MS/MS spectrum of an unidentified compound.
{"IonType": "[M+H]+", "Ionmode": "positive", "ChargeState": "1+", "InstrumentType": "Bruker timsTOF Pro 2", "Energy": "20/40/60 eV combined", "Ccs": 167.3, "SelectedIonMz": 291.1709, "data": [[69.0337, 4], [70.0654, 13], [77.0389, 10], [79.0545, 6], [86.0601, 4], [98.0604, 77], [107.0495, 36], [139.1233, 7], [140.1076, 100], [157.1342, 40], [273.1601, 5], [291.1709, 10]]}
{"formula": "C16H22N2O3", "smiles": "CC(CCN1CCCC1=O)NC(=O)Cc1ccccc1O"}
